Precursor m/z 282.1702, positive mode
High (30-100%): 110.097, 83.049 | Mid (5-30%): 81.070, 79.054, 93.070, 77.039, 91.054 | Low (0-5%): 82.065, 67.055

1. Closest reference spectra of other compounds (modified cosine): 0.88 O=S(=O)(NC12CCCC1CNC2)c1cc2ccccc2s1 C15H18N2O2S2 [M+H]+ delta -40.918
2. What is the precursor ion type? [M+H]+
3. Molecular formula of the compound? C15H23NO4
4. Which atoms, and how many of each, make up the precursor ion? C15H24NO4+
5. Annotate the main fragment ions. 110.097 C7H12N+; 93.070 C7H9+; 91.054 C7H7+; 83.049 C5H7O+; 82.065 C5H8N+; 81.070 C6H9+; 79.054 C6H7+; 77.039 C6H5+
6. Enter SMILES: O=C(O)C1C2CCCC2CN1C(=O)CCC1CCOC1
7. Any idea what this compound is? 2-[3-(oxolan-3-yl)propanoyl]-octahydrocyclopenta[c]pyrrole-1-carboxylic acid
8. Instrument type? Bruker timsTOF Pro 2
9. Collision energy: 60 eV
10. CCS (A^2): 165.4
